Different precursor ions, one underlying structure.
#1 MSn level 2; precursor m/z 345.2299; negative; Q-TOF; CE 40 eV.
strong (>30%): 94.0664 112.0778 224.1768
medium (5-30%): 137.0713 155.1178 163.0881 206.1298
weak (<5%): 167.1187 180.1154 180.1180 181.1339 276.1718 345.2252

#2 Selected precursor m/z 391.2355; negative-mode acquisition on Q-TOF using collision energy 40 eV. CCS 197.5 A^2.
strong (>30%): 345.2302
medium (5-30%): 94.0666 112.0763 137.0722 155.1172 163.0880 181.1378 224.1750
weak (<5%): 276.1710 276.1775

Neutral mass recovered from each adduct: 346.2372 from 345.2299 as [M-H]-; 346.2373 from 391.2355 as [M+HCOO]-.
Identify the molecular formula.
C19H30N4O2
Main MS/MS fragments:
from the [M+HCOO]- precursor, 345.2302 C19H29N4O2-; 224.1750 C12H22N3O-; 163.0880 C9H11N2O-; 137.0722 C7H9N2O-; 94.0666 C6H8N-
What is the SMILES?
Cc1cc(C)c(C(=O)N2CCN(CCNC(=O)C3CCCC3)CC2)[nH]1
